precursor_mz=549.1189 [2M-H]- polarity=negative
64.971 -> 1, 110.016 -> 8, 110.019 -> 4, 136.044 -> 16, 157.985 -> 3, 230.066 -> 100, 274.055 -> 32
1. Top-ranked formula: C11H14FNO4S
2. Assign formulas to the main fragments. 230.066 C10H13FNO2S-; 136.044 C4H10NO2S-
3. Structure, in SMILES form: CCN(CC)S(=O)(=O)c1ccc(F)c(C(=O)O)c1
4. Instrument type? Bruker timsTOF Pro 2
5. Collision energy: 20/40/60 eV combined
6. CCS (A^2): 211.3
